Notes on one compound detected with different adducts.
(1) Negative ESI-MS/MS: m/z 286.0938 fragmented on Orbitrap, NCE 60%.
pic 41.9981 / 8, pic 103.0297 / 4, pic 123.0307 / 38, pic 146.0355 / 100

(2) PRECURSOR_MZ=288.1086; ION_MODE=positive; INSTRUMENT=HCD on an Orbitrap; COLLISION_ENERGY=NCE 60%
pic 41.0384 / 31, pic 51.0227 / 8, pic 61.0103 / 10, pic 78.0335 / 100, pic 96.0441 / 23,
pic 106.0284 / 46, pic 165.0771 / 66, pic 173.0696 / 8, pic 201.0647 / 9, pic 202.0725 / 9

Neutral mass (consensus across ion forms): 287.1011 from 286.0938 as [M-H]-, 287.1013 from 288.1086 as [M+H]+
Q: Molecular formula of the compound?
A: C13H13N5O3
Q: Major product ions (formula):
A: from the [M-H]- precursor, 146.0355 C7H4N3O-; 123.0307 C4H3N4O-; 103.0297 C6H3N2-; 41.9981 CNO-
Q: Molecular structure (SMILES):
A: N(C(=O)c1ccc(C(=O)O)nc1)c1nnc(C)n1C1CC1
